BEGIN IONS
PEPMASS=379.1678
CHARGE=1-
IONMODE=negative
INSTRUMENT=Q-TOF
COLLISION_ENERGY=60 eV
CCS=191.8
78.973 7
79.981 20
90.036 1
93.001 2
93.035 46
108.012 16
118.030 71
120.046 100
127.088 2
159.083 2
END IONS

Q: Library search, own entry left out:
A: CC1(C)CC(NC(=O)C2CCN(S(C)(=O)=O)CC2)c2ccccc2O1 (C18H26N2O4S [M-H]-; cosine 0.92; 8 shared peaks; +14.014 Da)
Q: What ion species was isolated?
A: [M-H]-
Q: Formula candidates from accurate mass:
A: C20H29O5P (-0.5 ppm), C19H28N2O4S (-5.0 ppm), C19H34ClFS2 (-6.2 ppm), C15H21FN8O3 (+7.9 ppm); 84 CHNOPSFCl formulas within 10 ppm
Q: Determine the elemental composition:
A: C19H28N2O4S
Q: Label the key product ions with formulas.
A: 120.046 C7H6NO-; 118.030 C7H4NO-; 108.012 C2H6NO2S-; 93.035 C6H5O-; 79.981 H2NO2S-; 78.973 HNO2S-
Q: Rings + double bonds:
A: 7
Q: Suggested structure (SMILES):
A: c12ccccc1C(NC(=O)C1CCN(S(=O)(=O)CC)CC1)CC(C)(C)O2
Q: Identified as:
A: N-(2,2-dimethyl-3,4-dihydro-2H-1-benzopyran-4-yl)-1-(ethanesulfonyl)piperidine-4-carboxamide
